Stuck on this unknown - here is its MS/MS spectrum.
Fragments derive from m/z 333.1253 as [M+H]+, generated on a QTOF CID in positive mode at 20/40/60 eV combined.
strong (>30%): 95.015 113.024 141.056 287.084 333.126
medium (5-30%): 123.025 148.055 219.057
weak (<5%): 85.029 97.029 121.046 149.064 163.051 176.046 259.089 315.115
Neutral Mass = 332.1172
Precursor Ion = C17H18FN2O4+
Fragments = 287.084 C15H12FN2O3+; 219.057 C11H8FN2O2+; 148.055 C9H7FN+
Neutral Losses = C2H6O (ethanol) to 287.084
Formula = C17H17FN2O4
Rdbe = 10
Groups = ester, amide, benzene ring, aryl fluoride
Smiles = CCOC(=O)C1(C(=O)Nc2noc(-c3ccccc3F)c2C)CC1
